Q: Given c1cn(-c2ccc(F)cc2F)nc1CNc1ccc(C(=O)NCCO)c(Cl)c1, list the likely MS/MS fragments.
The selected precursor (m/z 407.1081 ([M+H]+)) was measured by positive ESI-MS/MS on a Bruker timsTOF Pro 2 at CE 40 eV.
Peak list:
(154.0062 2)
(166.0471 2)
(193.0583 100)
(346.0561 30) <C17H11ClF2N3O+>
CCS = 201.6
